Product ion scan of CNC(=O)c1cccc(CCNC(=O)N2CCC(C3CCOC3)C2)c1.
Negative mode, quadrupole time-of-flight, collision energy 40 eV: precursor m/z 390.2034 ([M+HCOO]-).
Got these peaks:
"Mass","Relative intensity","ion"
"128.051","0.05","C9H6N-"
"146.058","0.16",""
"146.063","0.29","C9H8NO-"
"148.076","0.92","C9H10NO-"
"159.092","0.05",""
"174.055","1.00","C10H8NO2-"
"174.062","0.22",""
"185.070","0.06",""
"203.082","0.54",""
"203.086","0.12",""
"219.022","0.06",""
Ion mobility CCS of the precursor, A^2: 188.6
